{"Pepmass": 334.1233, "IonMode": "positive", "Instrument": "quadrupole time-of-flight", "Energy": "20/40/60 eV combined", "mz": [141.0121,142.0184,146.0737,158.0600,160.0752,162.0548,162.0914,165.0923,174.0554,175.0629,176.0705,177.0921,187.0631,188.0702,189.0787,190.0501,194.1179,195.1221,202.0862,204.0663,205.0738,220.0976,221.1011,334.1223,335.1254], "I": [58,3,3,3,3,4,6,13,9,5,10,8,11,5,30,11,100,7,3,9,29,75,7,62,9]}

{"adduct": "[M+H]+", "formula": "C16H19N3O3S", "name": "6,7-dimethoxy-N-(4-methyl-1,3-thiazol-2-yl)-1,2,3,4-tetrahydroisoquinoline-2-carboxamide", "smiles": "COc1cc2c(cc1OC)CN(C(=O)Nc1nc(C)cs1)CC2"}
